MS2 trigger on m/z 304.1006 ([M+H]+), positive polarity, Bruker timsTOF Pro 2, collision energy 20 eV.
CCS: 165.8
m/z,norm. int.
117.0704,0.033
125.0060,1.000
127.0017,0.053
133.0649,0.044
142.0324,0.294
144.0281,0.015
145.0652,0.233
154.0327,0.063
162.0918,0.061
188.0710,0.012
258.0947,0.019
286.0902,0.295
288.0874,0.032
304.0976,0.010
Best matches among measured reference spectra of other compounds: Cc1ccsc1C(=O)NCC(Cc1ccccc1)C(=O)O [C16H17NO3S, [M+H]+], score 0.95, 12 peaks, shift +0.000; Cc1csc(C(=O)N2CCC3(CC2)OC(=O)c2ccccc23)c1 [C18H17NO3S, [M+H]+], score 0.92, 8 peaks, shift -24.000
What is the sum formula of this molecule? C16H17NO3S
What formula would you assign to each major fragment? 286.0902 C16H16NO2S+; 162.0918 C10H12NO+; 154.0327 C7H8NOS+; 145.0652 C10H9O+; 142.0324 C6H8NOS+; 133.0649 C9H9O+; 125.0060 C6H5OS+; 117.0704 C9H9+
Annotated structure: Cc1ccc(C(=O)NCC(Cc2ccccc2)C(=O)O)s1
